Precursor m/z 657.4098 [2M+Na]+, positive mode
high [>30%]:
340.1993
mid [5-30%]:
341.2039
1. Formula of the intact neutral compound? C18H27N3O2
2. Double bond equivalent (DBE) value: 7
3. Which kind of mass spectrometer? Bruker timsTOF Pro 2
4. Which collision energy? 20 eV
5. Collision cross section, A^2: 265.8
